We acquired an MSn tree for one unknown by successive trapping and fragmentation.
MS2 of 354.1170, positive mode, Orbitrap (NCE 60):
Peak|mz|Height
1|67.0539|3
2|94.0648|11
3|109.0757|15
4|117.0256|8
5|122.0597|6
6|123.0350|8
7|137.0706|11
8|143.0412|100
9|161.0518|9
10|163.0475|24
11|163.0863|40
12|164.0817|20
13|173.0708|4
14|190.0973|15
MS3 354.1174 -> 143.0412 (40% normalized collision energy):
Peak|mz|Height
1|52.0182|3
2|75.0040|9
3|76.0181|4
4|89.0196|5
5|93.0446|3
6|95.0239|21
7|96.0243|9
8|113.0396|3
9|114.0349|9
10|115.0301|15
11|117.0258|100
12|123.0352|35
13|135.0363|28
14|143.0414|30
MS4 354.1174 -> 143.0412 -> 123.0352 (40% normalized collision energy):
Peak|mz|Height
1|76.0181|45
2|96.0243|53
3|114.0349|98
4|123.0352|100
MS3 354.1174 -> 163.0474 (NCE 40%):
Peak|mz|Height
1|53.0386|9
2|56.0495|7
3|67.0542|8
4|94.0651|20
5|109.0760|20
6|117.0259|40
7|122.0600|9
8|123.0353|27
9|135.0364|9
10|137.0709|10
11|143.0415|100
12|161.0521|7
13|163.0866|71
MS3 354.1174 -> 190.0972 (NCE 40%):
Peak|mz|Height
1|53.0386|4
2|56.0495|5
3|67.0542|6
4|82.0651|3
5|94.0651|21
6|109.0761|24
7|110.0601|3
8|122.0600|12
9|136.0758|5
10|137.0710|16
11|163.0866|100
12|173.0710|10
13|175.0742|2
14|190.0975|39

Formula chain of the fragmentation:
C15H15F3N5O2+ -(C9H10FN3O2)-> C6H5F2N2+ -(FH)-> C6H4FN2+
C15H15F3N5O2+ -(C9H9N3O2)-> C6H6F3N2+
C15H15F3N5O2+ -(C5H3F3N2O)-> C10H12N3O+
Q: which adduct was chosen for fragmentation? [M+H]+. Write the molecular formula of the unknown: C15H14F3N5O2. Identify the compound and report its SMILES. n1(C)c(C)ccc(-c2noc(C(C)n3ccc(C(F)(F)F)n3)n2)c1=O.
